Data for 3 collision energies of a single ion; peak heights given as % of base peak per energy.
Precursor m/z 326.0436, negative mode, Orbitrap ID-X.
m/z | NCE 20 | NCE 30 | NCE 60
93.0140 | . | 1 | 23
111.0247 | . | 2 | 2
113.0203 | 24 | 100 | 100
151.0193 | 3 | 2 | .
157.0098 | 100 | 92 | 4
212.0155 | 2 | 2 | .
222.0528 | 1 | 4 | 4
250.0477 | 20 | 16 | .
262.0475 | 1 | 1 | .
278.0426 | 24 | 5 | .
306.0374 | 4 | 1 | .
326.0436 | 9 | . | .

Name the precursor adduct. [M-H]-
Composition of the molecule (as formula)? C15H9F4NO3
Resolved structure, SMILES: O=C(COC(=O)c1ccc(F)cc1F)Nc1cc(F)cc(F)c1
